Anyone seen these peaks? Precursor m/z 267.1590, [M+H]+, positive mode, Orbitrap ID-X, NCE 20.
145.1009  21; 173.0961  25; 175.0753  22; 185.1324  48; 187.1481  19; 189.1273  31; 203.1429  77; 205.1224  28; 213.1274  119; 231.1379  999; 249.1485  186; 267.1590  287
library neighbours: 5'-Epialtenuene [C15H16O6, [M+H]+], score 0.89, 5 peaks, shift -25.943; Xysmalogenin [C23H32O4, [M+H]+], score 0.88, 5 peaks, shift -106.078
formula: C15H22O4
class: Lipids and lipid-like molecules > Prenol lipids > Terpene lactones
np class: Terpenoids / Sesquiterpenoids
smiles: OC1(C)CC2OC(=O)C(C)=C2CC2C1CCC2(C)O
name: Zedoalactone c
main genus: Curcuma
